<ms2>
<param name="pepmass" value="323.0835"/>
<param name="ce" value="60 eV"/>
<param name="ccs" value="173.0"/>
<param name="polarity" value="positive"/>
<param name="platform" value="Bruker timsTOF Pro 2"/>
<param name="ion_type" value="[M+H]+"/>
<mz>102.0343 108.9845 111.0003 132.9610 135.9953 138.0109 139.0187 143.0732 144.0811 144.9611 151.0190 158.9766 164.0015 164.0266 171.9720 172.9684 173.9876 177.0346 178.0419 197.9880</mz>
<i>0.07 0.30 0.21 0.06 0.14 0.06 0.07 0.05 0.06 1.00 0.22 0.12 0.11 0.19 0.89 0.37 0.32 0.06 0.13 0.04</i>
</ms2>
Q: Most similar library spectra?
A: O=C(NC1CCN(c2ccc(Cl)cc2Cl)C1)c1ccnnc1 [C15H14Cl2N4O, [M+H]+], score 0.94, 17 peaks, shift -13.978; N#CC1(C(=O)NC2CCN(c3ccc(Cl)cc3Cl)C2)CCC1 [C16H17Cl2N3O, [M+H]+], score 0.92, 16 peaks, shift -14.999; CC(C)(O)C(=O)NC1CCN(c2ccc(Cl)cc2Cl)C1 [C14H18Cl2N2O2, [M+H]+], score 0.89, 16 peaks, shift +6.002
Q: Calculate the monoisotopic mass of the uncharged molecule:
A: 322.0752
Q: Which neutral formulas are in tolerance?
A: C15H16Cl2N4 (+3.2 ppm), C18H14N2O2S (-4.3 ppm), C10H22Cl2FN2O2P (-5.5 ppm), C9H14F4N2O6 (-8.0 ppm); 86 CHNOPSFCl formulas within 10 ppm
Q: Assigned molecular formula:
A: C15H16Cl2N4
Q: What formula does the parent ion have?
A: C15H17Cl2N4+
Q: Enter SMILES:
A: Clc1ccc(N2CCC(NCc3cncnc3)C2)c(Cl)c1
